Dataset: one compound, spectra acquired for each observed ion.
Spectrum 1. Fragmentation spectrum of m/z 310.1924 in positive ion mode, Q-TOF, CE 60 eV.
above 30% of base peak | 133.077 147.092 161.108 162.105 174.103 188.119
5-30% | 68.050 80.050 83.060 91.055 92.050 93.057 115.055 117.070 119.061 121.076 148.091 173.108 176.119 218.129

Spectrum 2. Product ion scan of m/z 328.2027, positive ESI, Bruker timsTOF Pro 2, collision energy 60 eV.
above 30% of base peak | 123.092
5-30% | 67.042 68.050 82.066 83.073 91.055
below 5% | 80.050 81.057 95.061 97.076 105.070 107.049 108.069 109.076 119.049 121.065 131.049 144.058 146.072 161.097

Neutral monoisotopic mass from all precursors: 327.1957 from 310.1924 as [M+H-H2O]+, 327.1954 from 328.2027 as [M+H]+.
1. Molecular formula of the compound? C19H25N3O2
2. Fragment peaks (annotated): from the [M+H]+ precursor, 123.092 C7H11N2+, 91.055 C7H7+, 83.073 C5H9N+, 82.066 C5H8N+, 68.050 C4H6N+
3. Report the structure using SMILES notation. c1(C)n[nH]c(C)c1C(C)C(=O)N1CCC(c2ccccc2OC)C1
